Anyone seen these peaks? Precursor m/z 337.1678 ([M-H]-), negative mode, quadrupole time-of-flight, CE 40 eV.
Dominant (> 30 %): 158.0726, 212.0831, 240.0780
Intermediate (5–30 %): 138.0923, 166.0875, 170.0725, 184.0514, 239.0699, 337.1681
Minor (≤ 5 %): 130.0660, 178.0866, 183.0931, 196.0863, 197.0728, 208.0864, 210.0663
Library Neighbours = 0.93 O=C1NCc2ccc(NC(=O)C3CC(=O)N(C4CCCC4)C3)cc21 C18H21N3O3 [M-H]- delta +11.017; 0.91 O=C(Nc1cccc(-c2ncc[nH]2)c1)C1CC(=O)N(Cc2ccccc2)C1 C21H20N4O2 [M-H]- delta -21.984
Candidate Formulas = C16H31FO2S2 (+0.4 ppm), C19H22N4O2 (+2.4 ppm), C12H27FN6S2 (+8.3 ppm); 38 CHNOPSFCl formulas within 10 ppm
Formula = C19H22N4O2
Fragments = 240.0780 C13H10N3O2-, 239.0699 C13H9N3O2-, 212.0831 C12H10N3O-, 184.0514 C10H6N3O-, 170.0725 C10H8N3-, 166.0875 C9H12NO2-, 158.0726 C9H8N3-, 138.0923 C8H12NO-
Smiles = O=C(Nc1cccc(-c2ccn[nH]2)c1)C1CC(=O)N(C2CCCC2)C1
